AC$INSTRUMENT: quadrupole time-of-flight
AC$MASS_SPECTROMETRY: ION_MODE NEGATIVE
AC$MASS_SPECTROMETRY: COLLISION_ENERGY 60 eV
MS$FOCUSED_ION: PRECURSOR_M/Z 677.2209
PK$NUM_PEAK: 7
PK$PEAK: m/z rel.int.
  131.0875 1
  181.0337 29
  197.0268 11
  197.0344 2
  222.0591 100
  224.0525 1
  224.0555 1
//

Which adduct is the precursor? [2M-H]-. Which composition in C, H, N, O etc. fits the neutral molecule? C16H21NO5S. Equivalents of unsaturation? 7. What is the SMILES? CC1(C)CN(S(=O)(=O)c2ccc(C3CC3)cc2)C(C(=O)O)CO1.
